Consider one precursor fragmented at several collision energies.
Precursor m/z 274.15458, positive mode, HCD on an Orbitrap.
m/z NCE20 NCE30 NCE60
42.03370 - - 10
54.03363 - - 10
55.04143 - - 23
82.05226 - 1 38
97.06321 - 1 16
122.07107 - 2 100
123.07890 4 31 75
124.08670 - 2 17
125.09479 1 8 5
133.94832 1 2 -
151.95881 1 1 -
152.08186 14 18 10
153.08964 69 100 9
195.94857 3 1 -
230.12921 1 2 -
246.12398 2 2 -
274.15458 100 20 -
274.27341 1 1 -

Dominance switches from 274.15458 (C15H20N3O2+) to 122.07107 (C6H8N3+) across the collision energy range.
{"adduct": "[M+H]+", "formula": "C15H19N3O2", "smiles": "CCc1ccccc1OCc1nnc2n1CCOCC2"}
